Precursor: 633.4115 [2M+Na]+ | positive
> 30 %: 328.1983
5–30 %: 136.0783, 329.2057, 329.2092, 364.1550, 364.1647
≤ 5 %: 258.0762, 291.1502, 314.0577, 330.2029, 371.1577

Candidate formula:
C17H27N3O2
Which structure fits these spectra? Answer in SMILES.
COCCC1CCCCN(C(=O)c2cncnc2C(C)C)C1
Assigned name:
3-(2-methoxyethyl)-1-[4-(propan-2-yl)pyrimidine-5-carbonyl]azepane
Which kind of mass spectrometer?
Bruker timsTOF Pro 2
Which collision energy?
40 eV
CCS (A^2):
245.0
